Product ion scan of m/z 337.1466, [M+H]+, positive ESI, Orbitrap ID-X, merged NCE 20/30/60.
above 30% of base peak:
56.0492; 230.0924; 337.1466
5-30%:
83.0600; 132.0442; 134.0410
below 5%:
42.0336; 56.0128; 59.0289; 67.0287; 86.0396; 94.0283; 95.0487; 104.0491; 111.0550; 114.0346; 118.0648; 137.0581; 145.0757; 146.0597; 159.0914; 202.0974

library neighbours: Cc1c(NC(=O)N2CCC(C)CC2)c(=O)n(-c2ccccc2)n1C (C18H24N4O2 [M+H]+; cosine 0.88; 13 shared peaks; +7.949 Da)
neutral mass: 336.1398
formula: C16H18F2N4O2
precursor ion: C16H19F2N4O2+
fragments: 230.0924 C12H12N3O2+, 134.0410 C5H6F2NO+, 56.0492 C3H6N+
smiles: Cc1c(NC(=O)N2CCC(F)(F)C2)c(=O)n(-c2ccccc2)n1C
